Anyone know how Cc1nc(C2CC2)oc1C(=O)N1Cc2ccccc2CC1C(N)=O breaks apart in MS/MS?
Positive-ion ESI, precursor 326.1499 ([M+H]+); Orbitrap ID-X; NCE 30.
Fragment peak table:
(281.1282,16) (150.0547,100) (132.0807,2) (122.0599,13) (94.0650,2)
